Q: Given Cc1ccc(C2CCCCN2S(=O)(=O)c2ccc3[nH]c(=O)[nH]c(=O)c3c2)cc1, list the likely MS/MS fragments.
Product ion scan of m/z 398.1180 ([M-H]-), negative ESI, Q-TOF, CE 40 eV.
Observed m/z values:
# mass,norm. int. (%)
160.028,100
176.023,6
223.990,7
398.120,27
